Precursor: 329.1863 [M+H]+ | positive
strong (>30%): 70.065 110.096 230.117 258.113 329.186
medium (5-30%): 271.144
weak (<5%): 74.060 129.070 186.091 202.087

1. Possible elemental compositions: C11H26ClFN6O2 (+0.1 ppm), C19H24N2O3 (+1.0 ppm), C11H28N4O5S (+3.0 ppm), C14H25ClN6O (+3.6 ppm), C14H24F4N2O2 (+5.0 ppm); 20 CHNOPSFCl formulas within 5 ppm
2. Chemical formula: C19H24N2O3
3. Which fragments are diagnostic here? 70.065 = pyrrolinium (proline/pyrrolidine immonium)
4. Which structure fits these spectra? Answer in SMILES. CN(CC(O)CN1C(=O)CC2(CCc3ccccc32)C1=O)C1CC1
5. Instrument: Orbitrap ID-X
6. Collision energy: NCE 30
